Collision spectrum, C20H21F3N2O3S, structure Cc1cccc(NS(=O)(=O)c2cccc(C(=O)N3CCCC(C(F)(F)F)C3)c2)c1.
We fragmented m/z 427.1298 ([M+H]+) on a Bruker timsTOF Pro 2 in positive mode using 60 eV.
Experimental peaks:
Big peaks (above 30% of base peak): 107.0734, 106.0655, 257.1023, 104.0260 | Mid-size peaks (5-30%): 79.0541, 77.0386, 105.0335, 167.0734, 76.0307, 180.0634 | Small peaks (below 5%): 117.0515, 97.0452, 182.0968, 137.0580
CCS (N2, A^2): 190.5
